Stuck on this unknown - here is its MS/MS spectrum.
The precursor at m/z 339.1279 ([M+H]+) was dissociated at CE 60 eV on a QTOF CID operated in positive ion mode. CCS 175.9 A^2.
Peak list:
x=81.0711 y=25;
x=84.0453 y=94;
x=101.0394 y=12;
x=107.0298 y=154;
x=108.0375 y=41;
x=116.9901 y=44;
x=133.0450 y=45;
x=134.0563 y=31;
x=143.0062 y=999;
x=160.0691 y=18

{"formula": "C17H20ClFN2O2", "name": "(2R)-N-{[1-(2-chloro-4-fluorophenyl)cyclopentyl]methyl}-5-oxopyrrolidine-2-carboxamide", "smiles": "O=C1CCC(C(=O)NCC2(c3ccc(F)cc3Cl)CCCC2)N1"}
